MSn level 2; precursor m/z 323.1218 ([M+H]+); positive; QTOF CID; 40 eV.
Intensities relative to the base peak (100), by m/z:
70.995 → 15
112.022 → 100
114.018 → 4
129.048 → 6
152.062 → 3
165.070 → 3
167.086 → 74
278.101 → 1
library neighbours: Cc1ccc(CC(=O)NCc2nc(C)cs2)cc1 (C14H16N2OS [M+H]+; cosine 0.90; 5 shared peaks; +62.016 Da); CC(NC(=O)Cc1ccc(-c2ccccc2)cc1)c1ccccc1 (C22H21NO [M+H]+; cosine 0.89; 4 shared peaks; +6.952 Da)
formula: C19H18N2OS
precursor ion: C19H19N2OS+
rdbe: 12
groups: amide; benzene ring; thiazole
smiles: Cc1nc(CNC(=O)Cc2ccc(-c3ccccc3)cc2)cs1
